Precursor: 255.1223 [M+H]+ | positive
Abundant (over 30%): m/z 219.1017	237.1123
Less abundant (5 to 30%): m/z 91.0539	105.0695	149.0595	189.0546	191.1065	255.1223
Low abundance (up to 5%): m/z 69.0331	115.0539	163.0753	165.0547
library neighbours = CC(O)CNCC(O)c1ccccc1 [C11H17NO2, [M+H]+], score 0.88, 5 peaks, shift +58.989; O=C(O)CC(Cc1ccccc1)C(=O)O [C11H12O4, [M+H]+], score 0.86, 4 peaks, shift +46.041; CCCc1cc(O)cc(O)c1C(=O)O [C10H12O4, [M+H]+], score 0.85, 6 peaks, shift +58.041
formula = C13H18O5
precursor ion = C13H19O5+
fragments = 237.1123 C13H17O4+, 219.1017 C13H15O3+, 191.1065 C12H15O2+, 189.0546 C11H9O3+, 163.0753 C10H11O2+, 149.0595 C9H9O2+, 91.0539 C7H7+, 69.0331 C4H5O+
class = Organooxygen compounds / Carbonyl compounds
groups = ketone, phenol, alcohol, methoxy, benzene ring
smiles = CCCC(=O)c1c(OC)cc(O)c(CCO)c1O
name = Phomalone
instrument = Orbitrap ID-X
collision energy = stepped or merged NCE 20/30/60
